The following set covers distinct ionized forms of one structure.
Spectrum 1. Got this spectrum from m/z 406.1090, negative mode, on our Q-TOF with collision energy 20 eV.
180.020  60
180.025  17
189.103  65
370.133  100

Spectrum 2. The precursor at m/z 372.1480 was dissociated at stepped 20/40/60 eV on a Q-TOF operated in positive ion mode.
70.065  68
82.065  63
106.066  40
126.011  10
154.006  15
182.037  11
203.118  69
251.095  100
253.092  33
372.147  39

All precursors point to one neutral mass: 371.1396 from 406.1090 as [M+Cl]-; 371.1407 from 372.1480 as [M+H]+.
Formula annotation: C20H22ClN3O2
For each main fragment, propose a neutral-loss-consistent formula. from the [M+Cl]- precursor, 370.133 C20H21ClN3O2-, 189.103 C11H13N2O-
Putative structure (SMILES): O=C(CCN1CCCC1C(=O)Nc1ccccc1)Nc1cccc(Cl)c1
